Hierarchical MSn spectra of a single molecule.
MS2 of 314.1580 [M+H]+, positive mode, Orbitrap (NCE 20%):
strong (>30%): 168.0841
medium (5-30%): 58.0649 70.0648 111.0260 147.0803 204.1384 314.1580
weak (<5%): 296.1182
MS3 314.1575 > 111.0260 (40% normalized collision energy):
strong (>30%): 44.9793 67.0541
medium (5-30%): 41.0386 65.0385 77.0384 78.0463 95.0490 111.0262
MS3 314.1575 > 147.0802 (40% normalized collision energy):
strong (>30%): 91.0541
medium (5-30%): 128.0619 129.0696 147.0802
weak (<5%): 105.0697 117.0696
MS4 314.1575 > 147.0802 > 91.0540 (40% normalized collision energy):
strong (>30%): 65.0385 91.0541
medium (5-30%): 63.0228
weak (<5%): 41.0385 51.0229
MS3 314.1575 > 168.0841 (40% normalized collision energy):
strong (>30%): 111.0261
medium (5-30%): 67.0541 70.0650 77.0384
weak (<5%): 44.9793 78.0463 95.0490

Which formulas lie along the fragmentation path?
C19H24NOS+ -(C13H17NO)-> C6H7S+
C19H24NOS+ -(C9H13NS)-> C10H11O+ -(C3H4O)-> C7H7+
C19H24NOS+ -(C10H10O)-> C9H14NS+
Anyone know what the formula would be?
C19H23NOS
Putative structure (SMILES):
O=C(CCCc1ccccc1)N(CCc1cccs1)C1CC1
